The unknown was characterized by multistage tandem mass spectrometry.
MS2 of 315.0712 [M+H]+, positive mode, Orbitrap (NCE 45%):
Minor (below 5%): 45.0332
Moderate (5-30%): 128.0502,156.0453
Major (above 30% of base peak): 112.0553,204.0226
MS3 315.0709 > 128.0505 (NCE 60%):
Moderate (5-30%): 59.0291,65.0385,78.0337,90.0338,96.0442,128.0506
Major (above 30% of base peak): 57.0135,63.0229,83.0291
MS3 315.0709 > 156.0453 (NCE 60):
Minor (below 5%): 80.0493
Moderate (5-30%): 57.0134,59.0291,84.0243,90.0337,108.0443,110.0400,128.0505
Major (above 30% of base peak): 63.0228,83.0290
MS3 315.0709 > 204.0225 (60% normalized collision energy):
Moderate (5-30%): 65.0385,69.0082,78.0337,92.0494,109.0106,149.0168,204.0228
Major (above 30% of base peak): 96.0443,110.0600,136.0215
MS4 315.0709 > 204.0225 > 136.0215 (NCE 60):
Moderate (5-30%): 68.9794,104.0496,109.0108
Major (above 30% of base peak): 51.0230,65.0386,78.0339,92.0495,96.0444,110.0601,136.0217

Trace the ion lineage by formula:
C15H12FN4OS+ -(C6H6FN)-> C9H6N3OS+
1. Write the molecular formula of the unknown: C15H11FN4OS
2. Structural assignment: Cc1cnc(C(=O)Nc2nc(-c3ccccn3)cs2)c(F)c1
